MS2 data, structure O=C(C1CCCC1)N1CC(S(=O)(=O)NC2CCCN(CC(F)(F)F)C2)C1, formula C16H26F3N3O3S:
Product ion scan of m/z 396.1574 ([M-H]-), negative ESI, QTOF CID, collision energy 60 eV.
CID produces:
112.077:100[C6H10NO-] 152.108:26[C9H14NO-] 64.970:19[HO2S-] 111.082:15[C7H11O-] 141.083:14[C7H10FN2-] 92.050:8[C6H6N-] 125.097:8[C8H13O-] 63.961:6[O2S-]
